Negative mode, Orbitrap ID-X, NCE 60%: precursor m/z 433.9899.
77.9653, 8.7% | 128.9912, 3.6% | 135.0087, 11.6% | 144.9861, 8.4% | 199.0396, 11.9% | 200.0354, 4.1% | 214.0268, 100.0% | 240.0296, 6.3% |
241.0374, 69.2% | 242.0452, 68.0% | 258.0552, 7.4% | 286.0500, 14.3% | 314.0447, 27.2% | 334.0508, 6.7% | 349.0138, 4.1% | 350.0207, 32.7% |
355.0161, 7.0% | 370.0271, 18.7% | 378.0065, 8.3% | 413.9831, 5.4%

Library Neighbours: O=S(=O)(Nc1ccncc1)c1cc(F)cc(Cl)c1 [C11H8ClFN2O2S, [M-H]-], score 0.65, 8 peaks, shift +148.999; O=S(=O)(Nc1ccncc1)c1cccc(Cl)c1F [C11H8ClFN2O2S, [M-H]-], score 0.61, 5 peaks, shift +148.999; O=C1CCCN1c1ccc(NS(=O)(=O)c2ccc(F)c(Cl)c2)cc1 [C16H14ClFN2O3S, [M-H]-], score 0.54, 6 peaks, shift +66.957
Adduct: [M-H]-
Candidate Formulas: C23H5F4NO2S (-1.2 ppm), C19H11ClFNO6S (-1.8 ppm), C16H12ClF2NO7S (-4.4 ppm), C19H7FN5O3PS (-4.5 ppm); 149 CHNOPSFCl formulas within 5 ppm
Formula: C19H11ClFNO6S
Precursor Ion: C19H10ClFNO6S-
Fragments: 378.0065 C19H8NO6S-, 242.0452 C13H8NO4-, 241.0374 C13H7NO4-, 199.0396 C12H7O3-, 77.9653 NO2S-
Name: PGAM1-IN-1
Smiles: O=c1c2c(O)cccc2oc2cc(NS(=O)(=O)c3cccc(Cl)c3F)cc(O)c12
